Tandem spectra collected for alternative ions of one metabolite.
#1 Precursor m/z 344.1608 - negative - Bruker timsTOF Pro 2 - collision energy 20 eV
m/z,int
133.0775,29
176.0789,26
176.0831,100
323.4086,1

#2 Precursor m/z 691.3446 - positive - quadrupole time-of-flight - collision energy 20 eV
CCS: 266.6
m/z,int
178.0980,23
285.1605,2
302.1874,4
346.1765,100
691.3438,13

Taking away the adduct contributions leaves 345.1681 from 344.1608 as [M-H]-; 345.1687 from 691.3446 as [2M+H]+.
1. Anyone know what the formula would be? C18H23N3O4
2. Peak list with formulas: from the [M-H]- precursor, 176.0831 C9H10N3O-; 133.0775 C8H9N2-
3. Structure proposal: NC(=O)N1CCc2ccc(NC(=O)C3(C(=O)O)CCCCCC3)cc21
